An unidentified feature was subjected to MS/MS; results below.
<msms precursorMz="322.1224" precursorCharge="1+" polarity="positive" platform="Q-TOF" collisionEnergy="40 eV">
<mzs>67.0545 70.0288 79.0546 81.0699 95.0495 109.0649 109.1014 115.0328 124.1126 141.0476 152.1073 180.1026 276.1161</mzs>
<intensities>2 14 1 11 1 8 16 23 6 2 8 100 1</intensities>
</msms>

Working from [M+H]+: M = 322.1224 - 1.0073 = 321.1151 Da.
Within 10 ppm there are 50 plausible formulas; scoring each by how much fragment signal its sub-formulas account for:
C15H19N3O3S +1.3 ppm, 99%
C12H20FN3O4S -2.3 ppm, 98%
C10H20ClN7OS +3.9 ppm, 98%
C9H20N7O2PS +4.5 ppm, 99%
Candidate C15H19N3O3S preferred (+1.3 ppm, RDBE 8); candidates such as C9H20N7O2PS achieve the same coverage only with more heteroatom kinds.
Reading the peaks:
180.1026 C10H14NO2+, loss of C5H6N2OS
115.0328 C4H7N2S+, loss of C11H13NO3
109.0649 C7H9O+, loss of C8H11N3O2S
81.0699 C6H9+, loss of C9H11N3O3S
70.0288 C3H4NO+, loss of C12H16N2O2S
Putative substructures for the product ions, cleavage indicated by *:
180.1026 *C(C)N1C(=O)C2CCCCC2C1=O
115.0328 *Nc1ncc(C)s1
81.0699 *C1CCCCC1*
70.0288 *NC(=O)C(*)C
This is (2S)-2-(1,3-dioxo-octahydro-1H-isoindol-2-yl)-N-(5-methyl-1,3-thiazol-2-yl)propanamide (C15H19N3O3S): Cc1cnc(NC(=O)C(C)N2C(=O)C3CCCCC3C2=O)s1
